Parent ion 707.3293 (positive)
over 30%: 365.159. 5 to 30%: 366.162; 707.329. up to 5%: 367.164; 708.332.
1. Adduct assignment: [2M+Na]+
2. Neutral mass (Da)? 342.1692
3. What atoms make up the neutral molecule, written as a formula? C18H22N4O3
4. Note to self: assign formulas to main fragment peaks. 365.159 C18H22N4NaO3+
5. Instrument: Bruker timsTOF Pro 2
6. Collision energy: 20 eV
7. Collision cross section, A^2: 254.0
